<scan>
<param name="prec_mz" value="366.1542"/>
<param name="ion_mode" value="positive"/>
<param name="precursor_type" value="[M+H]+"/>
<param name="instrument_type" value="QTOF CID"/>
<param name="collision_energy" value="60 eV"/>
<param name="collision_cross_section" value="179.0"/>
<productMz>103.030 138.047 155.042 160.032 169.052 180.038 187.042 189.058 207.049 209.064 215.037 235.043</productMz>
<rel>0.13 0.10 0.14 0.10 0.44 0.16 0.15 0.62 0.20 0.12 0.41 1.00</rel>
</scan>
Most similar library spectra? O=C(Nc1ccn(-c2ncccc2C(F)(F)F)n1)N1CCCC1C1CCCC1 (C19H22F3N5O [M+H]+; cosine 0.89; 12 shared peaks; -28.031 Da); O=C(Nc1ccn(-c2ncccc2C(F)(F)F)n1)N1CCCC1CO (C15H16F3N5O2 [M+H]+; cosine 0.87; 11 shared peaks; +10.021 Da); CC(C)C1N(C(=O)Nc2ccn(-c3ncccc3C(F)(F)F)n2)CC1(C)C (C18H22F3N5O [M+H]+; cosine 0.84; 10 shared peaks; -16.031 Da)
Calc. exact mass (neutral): 365.1463
Assigned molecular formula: C17H18F3N5O
Determine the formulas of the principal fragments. 235.043 C10H5F2N4O+, 215.037 C10H4FN4O+, 209.064 C9H7F2N4+
Identify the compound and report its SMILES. O=C(Nc1ccn(-c2ncccc2C(F)(F)F)n1)N1CCCC1C1CC1
